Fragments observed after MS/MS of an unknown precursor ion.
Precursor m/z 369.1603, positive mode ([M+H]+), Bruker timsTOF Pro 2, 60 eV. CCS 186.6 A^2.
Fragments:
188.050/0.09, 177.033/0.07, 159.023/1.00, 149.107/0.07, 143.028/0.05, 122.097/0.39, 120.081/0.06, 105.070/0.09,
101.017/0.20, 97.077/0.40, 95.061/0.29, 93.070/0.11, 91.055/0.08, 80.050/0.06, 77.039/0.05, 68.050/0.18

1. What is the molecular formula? C16H24N4O4S
2. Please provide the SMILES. COC1C2CC3CN(C(=O)CNS(=O)(=O)c4cn(C)c(C)n4)C1C3C2
3. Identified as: N-(2-{2-methoxy-4-azatricyclo[4.2.1.0,3,7]nonan-4-yl}-2-oxoethyl)-1,2-dimethyl-1H-imidazole-4-sulfonamide
